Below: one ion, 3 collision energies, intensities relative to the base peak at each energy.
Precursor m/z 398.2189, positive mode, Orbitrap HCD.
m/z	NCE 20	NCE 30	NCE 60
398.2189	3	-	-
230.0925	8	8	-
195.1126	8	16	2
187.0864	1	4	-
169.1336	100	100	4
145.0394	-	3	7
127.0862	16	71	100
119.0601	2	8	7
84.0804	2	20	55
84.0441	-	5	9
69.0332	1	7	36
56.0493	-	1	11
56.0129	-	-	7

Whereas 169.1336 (C9H17N2O+) is the most intense fragment under gentle conditions, 127.0862 (C6H11N2O+) prevails under harsh ones.
The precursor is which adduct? [M+H]+. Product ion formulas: 195.1126 C10H15N2O2+; 169.1336 C9H17N2O+; 127.0862 C6H11N2O+; 84.0804 C5H10N+; 69.0332 C4H5O+; 56.0493 C3H6N+. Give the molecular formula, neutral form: C21H27N5O3. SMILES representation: CC(CNC(=O)N1CCC(NC(=O)C2CC2)CC1)c1nc(-c2ccccc2)no1.
